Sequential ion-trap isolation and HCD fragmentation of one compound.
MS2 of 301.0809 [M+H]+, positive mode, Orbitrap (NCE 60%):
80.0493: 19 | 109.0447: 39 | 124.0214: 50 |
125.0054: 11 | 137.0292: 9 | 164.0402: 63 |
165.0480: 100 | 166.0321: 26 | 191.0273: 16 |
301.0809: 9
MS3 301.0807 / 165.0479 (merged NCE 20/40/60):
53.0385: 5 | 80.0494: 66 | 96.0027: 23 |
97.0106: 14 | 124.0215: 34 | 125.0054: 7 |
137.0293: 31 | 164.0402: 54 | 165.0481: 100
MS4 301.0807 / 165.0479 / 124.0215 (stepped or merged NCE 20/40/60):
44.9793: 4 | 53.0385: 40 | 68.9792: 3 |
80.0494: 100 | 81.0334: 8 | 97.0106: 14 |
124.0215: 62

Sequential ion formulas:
C16H14FN2OS+, minus C8H5FO gives C8H9N2S+, minus C2H3N gives C6H6NS+
What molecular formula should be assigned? C16H13FN2OS
Annotated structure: Cc1nc2ccc(NC(=O)Cc3ccc(F)cc3)cc2s1
